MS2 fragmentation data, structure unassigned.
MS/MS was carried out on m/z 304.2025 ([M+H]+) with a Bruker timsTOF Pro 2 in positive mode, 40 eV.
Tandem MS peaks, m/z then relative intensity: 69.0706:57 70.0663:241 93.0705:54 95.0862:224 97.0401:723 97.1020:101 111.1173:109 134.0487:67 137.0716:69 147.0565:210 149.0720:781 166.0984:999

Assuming [M+H]+, subtracting the adduct gives 304.2025 - 1.0073 = 303.1952 Da for the neutral.
Accurate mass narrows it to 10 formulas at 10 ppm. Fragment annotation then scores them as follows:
C17H25N3O2 +1.8 ppm, 93%
C12H26ClN7 +4.6 ppm, 44%
C10H22FN9O +6.9 ppm, 64%
Top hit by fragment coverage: C17H25N3O2 [+1.8 ppm, RDBE 7]
Observed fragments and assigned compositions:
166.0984 C8H12N3O+, loss of C9H14O
149.0720 C8H9N2O+, loss of C9H17NO
97.0401 C4H5N2O+, loss of C13H21NO
95.0862 C7H11+, loss of C10H15N3O2
70.0663 C4H8N+, loss of C13H18N2O2; pyrrolinium (proline/pyrrolidine immonium)
Fragment-to-structure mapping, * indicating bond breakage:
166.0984 *N1CCCC1c1ccc(O)nn1
149.0720 *CCCC(*)c1ccc(O)nn1
97.0401 *c1ccc(O)nn1
95.0862 *C1CCCCC1C
All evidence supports C17H25N3O2 with the connectivity CC1CCCCC1CC(=O)N1CCCC1c1ccc(O)nn1.
